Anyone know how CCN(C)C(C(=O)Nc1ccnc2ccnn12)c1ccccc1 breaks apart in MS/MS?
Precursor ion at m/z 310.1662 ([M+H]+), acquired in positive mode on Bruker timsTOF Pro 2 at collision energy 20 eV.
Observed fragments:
(148.113,1.000) [C10H14N+];(251.093,0.610) [C14H11N4O+];(223.098,0.283) [C13H11N4+];(310.166,0.236) [C17H20N5O+];(176.108,0.181) [C11H14NO+]
